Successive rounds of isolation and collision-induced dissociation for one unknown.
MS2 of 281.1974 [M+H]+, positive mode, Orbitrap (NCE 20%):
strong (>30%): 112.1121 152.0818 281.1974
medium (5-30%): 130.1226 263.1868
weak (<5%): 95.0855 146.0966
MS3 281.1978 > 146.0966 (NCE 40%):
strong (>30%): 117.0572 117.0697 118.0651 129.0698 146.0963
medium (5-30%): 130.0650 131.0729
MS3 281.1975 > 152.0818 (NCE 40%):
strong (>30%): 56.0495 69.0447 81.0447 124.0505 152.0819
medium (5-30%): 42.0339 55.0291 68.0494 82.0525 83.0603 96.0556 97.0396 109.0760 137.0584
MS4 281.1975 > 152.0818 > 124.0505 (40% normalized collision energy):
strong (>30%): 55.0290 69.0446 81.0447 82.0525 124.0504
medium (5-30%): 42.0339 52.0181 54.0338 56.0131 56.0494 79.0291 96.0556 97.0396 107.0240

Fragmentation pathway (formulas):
C14H25N4O2+ -(C7H15NO)-> C7H10N3O+ -(C2H4)-> C5H6N3O+
{"formula": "C14H24N4O2", "smiles": "CCc1nn(C)cc1NC(=O)NCC1(O)CCCCC1"}
